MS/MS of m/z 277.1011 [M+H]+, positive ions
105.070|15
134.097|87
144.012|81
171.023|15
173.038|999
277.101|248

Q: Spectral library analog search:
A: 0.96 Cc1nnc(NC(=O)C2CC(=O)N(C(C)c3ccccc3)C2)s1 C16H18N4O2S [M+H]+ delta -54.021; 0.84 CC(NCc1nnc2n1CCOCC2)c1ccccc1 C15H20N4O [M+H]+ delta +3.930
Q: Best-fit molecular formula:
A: C14H16N2O2S
Q: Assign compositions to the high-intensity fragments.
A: 144.012 C5H6NO2S+; 134.097 C9H12N+
Q: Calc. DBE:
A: 8
Q: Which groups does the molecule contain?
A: sulfonamide, benzene ring, pyridine
Q: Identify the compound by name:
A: N-methyl-N-(1-phenylethyl)pyridine-3-sulfonamide
Q: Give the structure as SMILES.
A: c1cncc(S(=O)(=O)N(C)C(C)c2ccccc2)c1
Q: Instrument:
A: Bruker timsTOF Pro 2
Q: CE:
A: 20 eV
Q: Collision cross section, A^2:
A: 157.6
